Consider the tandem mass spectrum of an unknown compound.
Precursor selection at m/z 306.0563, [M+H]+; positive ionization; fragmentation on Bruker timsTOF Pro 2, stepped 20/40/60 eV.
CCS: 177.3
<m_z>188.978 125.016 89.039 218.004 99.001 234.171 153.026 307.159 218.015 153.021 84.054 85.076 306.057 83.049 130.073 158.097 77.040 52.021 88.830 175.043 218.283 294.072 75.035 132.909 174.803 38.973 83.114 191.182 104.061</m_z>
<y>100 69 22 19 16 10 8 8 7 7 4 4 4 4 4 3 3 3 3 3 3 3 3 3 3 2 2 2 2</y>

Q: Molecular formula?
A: C12H16ClNO4S
Q: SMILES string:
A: Cc1ccc(S(=O)(=O)NCC2(CO)COC2)cc1Cl
